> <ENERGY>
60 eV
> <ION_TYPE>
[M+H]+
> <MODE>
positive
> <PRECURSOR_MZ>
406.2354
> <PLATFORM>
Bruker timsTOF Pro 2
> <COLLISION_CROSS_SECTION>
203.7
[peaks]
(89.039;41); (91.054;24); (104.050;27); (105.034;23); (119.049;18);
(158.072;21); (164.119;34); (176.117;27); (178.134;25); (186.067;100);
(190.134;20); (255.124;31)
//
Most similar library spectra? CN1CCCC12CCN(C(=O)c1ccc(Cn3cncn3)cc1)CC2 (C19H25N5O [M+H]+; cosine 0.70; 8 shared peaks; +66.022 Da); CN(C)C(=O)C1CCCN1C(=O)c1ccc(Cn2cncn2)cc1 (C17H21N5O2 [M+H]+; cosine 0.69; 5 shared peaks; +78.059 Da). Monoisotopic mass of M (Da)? 405.2277. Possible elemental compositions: C22H27N7O (+1.0 ppm), C19H28FN7O2 (-1.8 ppm), C13H34Cl2FN9 (-4.2 ppm), C13H30F3N7O4 (-7.4 ppm), C21H34F3NOS (-7.9 ppm); 57 CHNOPSFCl formulas within 10 ppm. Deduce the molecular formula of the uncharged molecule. C22H27N7O. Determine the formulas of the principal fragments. 186.067 C10H8N3O+, 164.119 C9H14N3+, 89.039 C7H5+. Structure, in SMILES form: Cc1cc(N2CCN(C(=O)c3ccc(Cn4cncn4)cc3)CC2)nc(C(C)C)n1.
